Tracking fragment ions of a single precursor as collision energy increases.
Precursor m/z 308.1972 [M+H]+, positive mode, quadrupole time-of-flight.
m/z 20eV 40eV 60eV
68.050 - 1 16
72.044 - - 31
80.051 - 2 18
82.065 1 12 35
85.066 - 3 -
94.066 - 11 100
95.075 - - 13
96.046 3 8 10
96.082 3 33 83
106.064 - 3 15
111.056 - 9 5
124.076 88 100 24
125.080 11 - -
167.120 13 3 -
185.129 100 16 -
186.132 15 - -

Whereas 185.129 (C9H17N2O2+) is the most intense fragment under gentle conditions, 94.066 (C6H8N+) prevails under harsh ones.
fragments: 185.129 C9H17N2O2+; 167.120 C9H15N2O+; 124.076 C7H10NO+; 106.064 C7H8N+; 96.082 C6H10N+; 95.075 C6H9N+; 94.066 C6H8N+; 82.065 C5H8N+
formula: C16H25N3O3
smiles: C1(c2cccn2C)COCCN1C(=O)CNC(=O)C(C)(C)C
name: 2,2-dimethyl-N-{2-[3-(1-methyl-1H-pyrrol-2-yl)morpholin-4-yl]-2-oxoethyl}propanamide
